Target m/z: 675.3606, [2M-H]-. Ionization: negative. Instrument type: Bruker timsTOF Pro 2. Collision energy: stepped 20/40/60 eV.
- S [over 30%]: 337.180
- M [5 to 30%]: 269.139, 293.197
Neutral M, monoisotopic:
338.1855
Ion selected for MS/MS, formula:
C36H43N12O2-
Major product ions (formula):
337.180 C18H21N6O-; 269.139 C15H17N4O-
Fragment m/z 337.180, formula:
C18H21N6O-
Q: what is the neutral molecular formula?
C18H22N6O
IHD?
11
What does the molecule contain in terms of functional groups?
amide; benzene ring; piperidine; imidazole; pyrazole
What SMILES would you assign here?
CN(C)c1nc2cc(C(=O)N3CCCCC3c3cc[nH]n3)ccc2[nH]1
Annotated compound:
N,N-dimethyl-5-[2-(1H-pyrazol-3-yl)piperidine-1-carbonyl]-1H-1,3-benzodiazol-2-amine
